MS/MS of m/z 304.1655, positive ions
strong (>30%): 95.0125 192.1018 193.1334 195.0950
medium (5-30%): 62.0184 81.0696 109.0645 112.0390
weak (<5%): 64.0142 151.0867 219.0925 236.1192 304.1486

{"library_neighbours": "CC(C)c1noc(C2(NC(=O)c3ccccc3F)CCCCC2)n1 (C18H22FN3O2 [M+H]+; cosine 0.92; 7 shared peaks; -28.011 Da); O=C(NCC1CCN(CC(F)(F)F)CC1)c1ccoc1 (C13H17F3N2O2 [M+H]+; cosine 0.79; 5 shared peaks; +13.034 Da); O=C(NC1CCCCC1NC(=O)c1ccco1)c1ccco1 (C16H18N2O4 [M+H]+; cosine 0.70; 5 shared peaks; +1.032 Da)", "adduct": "[M+H]+", "formula": "C16H21N3O3", "rdbe": "8", "groups": "amide; furan", "name": "N-{1-[3-(PROPAN-2-YL)-1,2,4-OXADIAZOL-5-YL]CYCLOHEXYL}FURAN-3-CARBOXAMIDE", "smiles": "CC(C)c1noc(C2(NC(=O)c3ccoc3)CCCCC2)n1", "instrument": "Orbitrap ID-X", "collision_energy": "NCE 30"}
